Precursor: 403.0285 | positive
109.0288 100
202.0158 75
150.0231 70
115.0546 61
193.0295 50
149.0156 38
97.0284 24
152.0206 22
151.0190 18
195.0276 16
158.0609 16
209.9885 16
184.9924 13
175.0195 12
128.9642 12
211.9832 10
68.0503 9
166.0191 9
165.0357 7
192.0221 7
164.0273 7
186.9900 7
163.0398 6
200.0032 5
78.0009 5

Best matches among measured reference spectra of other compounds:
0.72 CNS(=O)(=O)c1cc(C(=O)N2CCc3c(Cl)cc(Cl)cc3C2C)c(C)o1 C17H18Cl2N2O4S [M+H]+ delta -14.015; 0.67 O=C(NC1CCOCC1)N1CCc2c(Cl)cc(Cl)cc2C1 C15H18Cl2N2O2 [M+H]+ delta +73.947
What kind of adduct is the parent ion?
[M+H]+
Formula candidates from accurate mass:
C16H16Cl2N2O4S (+1.1 ppm), C17H14ClF2O5P (-5.8 ppm), C12H16FO10PS (+6.6 ppm); 273 CHNOPSFCl formulas within 10 ppm
What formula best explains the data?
C16H16Cl2N2O4S
Identify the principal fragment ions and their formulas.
209.9885 C10H6Cl2N+, 202.0158 C7H8NO4S+, 184.9924 C9H7Cl2+, 158.0609 C10H8NO+, 149.0156 C9H6Cl+, 115.0546 C9H7+, 109.0288 C6H5O2+, 68.0503 C4H6N+
SMILES:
CNS(=O)(=O)c1cc(C(=O)N2CCc3c(Cl)cc(Cl)cc3C2)c(C)o1
Which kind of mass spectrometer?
Bruker timsTOF Pro 2
Collision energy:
60 eV
Collision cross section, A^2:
196.4
